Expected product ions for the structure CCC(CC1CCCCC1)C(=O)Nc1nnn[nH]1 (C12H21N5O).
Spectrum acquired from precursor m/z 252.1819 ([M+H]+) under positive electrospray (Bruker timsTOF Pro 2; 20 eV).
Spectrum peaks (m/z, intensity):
{69.0697, 3}
{83.0856, 55}
{86.0463, 100}
{97.1013, 16}
{139.1483, 12}
{149.1327, 5}
{252.1822, 95}
Ion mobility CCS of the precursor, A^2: 165.9
